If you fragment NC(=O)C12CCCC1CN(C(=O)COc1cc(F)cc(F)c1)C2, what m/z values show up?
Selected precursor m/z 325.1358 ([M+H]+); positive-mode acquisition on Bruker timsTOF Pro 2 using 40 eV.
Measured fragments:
strong (>30%): 110.097 [C7H12N+] 115.036 [C6H5F2+] 123.104 [C8H13N+] 143.031 [C7H5F2O+] 151.099 [C9H13NO+] 252.120 [C14H16F2NO+]
medium (5-30%): 81.058 [C5H7N+] 92.062 [C7H8+] 94.065 [C6H8N+] 113.020 [C6H3F2+] 122.097 [C8H12N+] 123.068 [C7H9NO+]
Ion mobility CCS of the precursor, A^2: 175.1
